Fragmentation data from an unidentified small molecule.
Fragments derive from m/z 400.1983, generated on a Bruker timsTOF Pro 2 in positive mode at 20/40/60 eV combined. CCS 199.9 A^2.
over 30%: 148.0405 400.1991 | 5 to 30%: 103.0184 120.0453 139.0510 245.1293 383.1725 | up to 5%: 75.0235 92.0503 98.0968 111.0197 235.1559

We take [M+H]+, so the intact neutral weighs 400.1983 - 1.0073 = 399.1910 Da.
Filtering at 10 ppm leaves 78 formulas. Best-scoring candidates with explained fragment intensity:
C20H25N5O4 +0.9 ppm, 100%
C17H26FN5O5 -1.9 ppm, 100%
C15H26ClN9O2 +3.1 ppm, 100%
C18H30N3O5P -3.2 ppm, 100%
Parsimony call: C20H25N5O4 (+0.9 ppm, RDBE 11) beats C17H26FN5O5, which covers the fragments equally but needs more heteroatom kinds.
My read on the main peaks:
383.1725 C20H23N4O4+, loss of ammonia (H3N)
245.1293 C14H17N2O2+, loss of C6H9N3O2
148.0405 C8H6NO2+, loss of C12H20N4O2
139.0510 C6H7N2O2+, loss of C14H19N3O2
120.0453 C7H6NO+, loss of C13H20N4O3
111.0197 C4H3N2O2+, loss of C16H23N3O2
103.0184 C7H3O+, loss of C13H23N5O3
Best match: CCOc1cc(C(=O)NC2CCN(C(=O)c3ccc(C(N)=O)cc3)CC2C)n[nH]1 [C20H25N5O4]
